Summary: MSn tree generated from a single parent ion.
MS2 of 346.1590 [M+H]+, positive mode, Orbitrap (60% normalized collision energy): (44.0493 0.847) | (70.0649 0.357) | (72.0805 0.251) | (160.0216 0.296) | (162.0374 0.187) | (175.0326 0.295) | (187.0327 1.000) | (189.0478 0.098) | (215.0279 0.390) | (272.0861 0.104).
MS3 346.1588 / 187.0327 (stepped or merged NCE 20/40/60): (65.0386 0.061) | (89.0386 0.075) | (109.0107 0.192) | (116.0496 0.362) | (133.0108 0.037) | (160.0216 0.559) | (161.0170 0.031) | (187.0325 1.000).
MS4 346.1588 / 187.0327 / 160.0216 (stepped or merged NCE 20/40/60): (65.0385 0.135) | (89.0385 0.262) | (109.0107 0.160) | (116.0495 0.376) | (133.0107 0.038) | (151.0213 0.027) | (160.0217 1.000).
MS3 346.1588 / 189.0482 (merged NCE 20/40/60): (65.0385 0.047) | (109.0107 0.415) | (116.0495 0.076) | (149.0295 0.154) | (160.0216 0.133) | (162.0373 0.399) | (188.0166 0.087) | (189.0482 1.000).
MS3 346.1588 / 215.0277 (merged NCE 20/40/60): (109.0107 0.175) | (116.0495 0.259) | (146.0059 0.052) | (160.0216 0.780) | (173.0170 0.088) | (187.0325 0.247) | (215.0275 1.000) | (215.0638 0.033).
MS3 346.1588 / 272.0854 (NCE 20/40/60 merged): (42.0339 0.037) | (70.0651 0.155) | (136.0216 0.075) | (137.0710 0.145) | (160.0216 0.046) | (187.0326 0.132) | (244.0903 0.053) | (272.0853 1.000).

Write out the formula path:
C18H24N3O2S+, minus C8H17NO2 gives C10H7N2S+, minus CHN gives C9H6NS+
C18H24N3O2S+, minus C8H15NO2 gives C10H9N2S+
C18H24N3O2S+, minus C7H17NO gives C11H7N2OS+
C18H24N3O2S+, minus C4H10O gives C14H14N3OS+
Candidate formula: C18H23N3O2S
What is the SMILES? CCCCOCCCN1CC(=O)C(c2nc3ccccc3s2)=C1N
Record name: (Chimeric precursor selection)
